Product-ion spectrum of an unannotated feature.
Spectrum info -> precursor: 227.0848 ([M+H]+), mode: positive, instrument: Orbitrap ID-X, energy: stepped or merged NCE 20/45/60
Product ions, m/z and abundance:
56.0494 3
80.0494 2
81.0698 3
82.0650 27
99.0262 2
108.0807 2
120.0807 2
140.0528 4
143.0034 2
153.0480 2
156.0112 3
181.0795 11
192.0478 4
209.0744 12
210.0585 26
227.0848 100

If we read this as [M+H]+, the neutral should be 227.0848 - 1.0073 = 226.0775 Da.
8 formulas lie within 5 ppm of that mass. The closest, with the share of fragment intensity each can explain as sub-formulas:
C10H14N2O2S -0.3 ppm, 100%
C8H8F2N6 -1.4 ppm, 64%
C7H12F2N2O4 +4.5 ppm, 31%
Peak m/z 209.0744 is consistent with C10H13N2OS+, a subformula of C10H14N2O2S but not of C8H8F2N6.
Fragments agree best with C10H14N2O2S, which has 5 rings plus double bonds and a -0.3 ppm error.
Interpreting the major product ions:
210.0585 C10H12NO2S+, loss of ammonia (H3N)
209.0744 C10H13N2OS+, loss of water (H2O)
192.0478 C10H10NOS+, loss of H5NO
181.0795 C9H13N2S+, loss of formic acid (or H2O + CO) (CH2O2)
82.0650 C5H8N+, loss of C5H7NO2S
Structural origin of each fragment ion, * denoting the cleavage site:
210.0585 *CCC(CC*)Cc1nc(C(=O)O)cs1
209.0744 *C(=O)c1csc(CC2CCNCC2)n1
181.0795 *c1csc(CC2CCNCC2)n1
82.0650 *C1CCNCC1
This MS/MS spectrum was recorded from O=C(O)c1csc(CC2CCNCC2)n1, which has the formula C10H14N2O2S.
